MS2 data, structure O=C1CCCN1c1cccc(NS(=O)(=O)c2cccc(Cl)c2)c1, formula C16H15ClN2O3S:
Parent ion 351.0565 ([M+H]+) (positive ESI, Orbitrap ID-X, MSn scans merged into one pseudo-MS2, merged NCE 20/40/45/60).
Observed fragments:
abundant: m/z 351.056 [C16H16ClN2O3S+] 121.076 [C7H9N2+] 176.094 [C10H12N2O+] 147.092 [C9H11N2+]
less abundant: m/z 93.057 [C6H7N+] 65.038 148.099 [C9H12N2+] 175.087 [C10H11N2O+] 92.049 [C6H6N+] 130.065 [C9H8N+] 69.033 [C4H5O+] 148.075 [C9H10NO+] 132.068 [C8H8N2+] 103.054 [C8H7+] 94.065 [C6H8N+] 120.081 [C8H10N+]
low abundance: m/z 131.073 [C9H9N+] 41.039 [C3H5+] 316.043 107.060 [C6H7N2+]
